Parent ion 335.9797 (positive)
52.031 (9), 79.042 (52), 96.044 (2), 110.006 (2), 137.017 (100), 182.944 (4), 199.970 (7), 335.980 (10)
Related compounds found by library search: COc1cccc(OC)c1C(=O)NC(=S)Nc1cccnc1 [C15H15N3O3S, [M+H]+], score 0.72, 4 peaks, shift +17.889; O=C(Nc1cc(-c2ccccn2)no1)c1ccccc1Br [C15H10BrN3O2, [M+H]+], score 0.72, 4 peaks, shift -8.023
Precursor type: [M+H]+
Computed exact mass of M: 334.9728
Which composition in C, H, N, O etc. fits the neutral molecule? C13H10BrN3OS
Report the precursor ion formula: C13H11BrN3OS+
Neutral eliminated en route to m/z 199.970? C6H4N2S
Best-matching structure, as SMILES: O=C(NC(=S)Nc1ccccn1)c1ccccc1Br
Annotated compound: 2-bromo-N-(pyridin-2-ylcarbamothioyl)benzamide
Instrument: Orbitrap ID-X, MSn scans merged into one pseudo-MS2
Collision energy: stepped or merged NCE 15/20/40/60
